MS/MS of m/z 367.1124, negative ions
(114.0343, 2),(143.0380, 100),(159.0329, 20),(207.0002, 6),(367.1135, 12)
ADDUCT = [M-H]-
FORMULA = C20H20N2O3S
GROUPS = sulfonamide, benzene ring, pyridine, pyrrolidine
SMILES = c1cccc(CC2CCCN2S(=O)(=O)c2ccc3[nH]c(=O)ccc3c2)c1
INSTRUMENT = Bruker timsTOF Pro 2
COLLISION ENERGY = 40 eV
CCS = 190.5
